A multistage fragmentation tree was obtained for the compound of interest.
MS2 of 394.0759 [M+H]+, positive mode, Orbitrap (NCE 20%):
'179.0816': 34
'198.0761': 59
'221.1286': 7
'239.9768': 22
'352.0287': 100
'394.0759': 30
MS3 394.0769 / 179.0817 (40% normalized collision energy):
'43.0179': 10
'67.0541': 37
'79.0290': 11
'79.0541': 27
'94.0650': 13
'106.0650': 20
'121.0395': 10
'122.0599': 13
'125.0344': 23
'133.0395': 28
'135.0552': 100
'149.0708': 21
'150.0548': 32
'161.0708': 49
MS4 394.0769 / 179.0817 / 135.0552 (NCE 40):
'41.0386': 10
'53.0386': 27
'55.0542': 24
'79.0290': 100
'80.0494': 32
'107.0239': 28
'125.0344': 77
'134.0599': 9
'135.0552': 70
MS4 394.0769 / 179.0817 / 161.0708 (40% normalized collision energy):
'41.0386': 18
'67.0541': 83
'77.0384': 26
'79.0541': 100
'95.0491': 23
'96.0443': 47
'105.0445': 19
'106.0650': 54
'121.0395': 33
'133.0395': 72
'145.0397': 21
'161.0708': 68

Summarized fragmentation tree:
C17H21BrN3O3+, minus C8H10BrNO gives C9H11N2O2+, minus C2H4O gives C7H7N2O+
C17H21BrN3O3+, minus C8H10BrNO gives C9H11N2O2+, minus H2O gives C9H9N2O+
Formula: C17H20BrN3O3
Smiles: CC(C)N(C(=O)c1coc(C2CCOCC2)n1)c1ccc(Br)cn1
